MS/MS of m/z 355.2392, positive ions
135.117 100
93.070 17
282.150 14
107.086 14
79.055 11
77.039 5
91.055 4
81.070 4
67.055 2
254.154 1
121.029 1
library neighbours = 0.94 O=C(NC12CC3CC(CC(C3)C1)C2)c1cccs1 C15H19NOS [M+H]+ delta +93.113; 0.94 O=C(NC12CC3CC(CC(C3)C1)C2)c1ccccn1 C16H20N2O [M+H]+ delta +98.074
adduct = [M+H]+
candidate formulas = C20H35O3P (-1.3 ppm), C22H30N2O2 (+3.4 ppm), C14H35ClN6S (-3.7 ppm); 29 CHNOPSFCl formulas within 10 ppm
formula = C22H30N2O2
fragments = 282.150 C18H20NO2+, 135.117 C10H15+, 107.086 C8H11+, 93.070 C7H9+, 79.055 C6H7+
diagnostic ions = 77.039 = phenyl
groups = amide, benzene ring
smiles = CCN(CC)C(=O)c1cccc(NC(=O)C23CC4CC(CC(C4)C2)C3)c1
instrument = Bruker timsTOF Pro 2
collision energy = 60 eV
ccs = 197.2
